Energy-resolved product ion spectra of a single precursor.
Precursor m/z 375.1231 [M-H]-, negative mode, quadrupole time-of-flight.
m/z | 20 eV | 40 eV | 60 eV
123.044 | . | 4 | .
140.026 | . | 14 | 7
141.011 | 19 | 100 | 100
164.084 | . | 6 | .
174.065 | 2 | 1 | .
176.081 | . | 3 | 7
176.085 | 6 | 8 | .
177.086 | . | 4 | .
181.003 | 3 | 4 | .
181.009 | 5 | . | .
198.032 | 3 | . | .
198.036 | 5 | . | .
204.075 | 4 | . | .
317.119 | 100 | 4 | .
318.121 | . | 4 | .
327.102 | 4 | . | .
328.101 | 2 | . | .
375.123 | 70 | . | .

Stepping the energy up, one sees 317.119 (C16H18ClN4O-) lose its lead to 141.011 (C7H6ClO-).
formula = C18H21ClN4O3
smiles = Cc1cc(Cl)ccc1OCC(=O)NCC1CCn2ncc(C(N)=O)c2C1
